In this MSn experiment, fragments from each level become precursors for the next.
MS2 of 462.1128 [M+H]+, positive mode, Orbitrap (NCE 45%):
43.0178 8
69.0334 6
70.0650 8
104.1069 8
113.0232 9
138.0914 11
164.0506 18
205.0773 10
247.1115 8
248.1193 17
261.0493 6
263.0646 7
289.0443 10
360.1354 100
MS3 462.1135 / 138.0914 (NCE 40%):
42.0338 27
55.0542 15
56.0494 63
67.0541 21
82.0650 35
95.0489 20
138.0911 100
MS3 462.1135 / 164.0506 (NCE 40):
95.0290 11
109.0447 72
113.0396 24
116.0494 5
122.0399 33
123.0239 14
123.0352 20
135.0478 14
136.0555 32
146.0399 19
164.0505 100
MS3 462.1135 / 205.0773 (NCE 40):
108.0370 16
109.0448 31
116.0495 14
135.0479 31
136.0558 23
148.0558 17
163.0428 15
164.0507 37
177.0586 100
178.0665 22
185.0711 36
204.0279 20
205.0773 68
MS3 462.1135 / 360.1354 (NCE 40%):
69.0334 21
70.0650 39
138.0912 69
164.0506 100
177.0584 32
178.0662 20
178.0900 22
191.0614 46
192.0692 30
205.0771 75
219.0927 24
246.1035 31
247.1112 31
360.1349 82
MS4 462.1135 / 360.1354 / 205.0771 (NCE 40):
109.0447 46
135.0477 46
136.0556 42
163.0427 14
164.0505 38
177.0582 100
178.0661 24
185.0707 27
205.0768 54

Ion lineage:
C21H21FN3O6S+, minus C13H9FN2O5S gives C8H12NO+
C21H21FN3O6S+, minus C10H11NO5S gives C11H10FN2O+
C21H21FN3O6S+, minus C3H2O2S gives C18H19FN3O4+, minus C7H9NO3 gives C11H10FN2O+
- State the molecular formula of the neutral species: C21H20FN3O6S
- Which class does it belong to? Organoheterocyclic compounds > Quinolines and derivatives > Quinoline carboxylic acids
- Putative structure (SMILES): Cc1oc(=O)oc1CN1CCN(c2cc3c(cc2F)c(=O)c(C(=O)O)c2n3C(C)S2)CC1
- Compound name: Prulifloxacin
